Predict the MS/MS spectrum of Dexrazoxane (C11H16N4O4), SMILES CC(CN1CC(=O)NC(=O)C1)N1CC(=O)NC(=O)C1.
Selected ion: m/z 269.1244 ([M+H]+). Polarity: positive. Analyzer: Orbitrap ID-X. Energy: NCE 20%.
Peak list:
155.082 100 C7H11N2O2+
127.087 11 C6H11N2O+
70.065 8 C4H8N+
99.092 6 C5H11N2+
44.049 4 C2H6N+
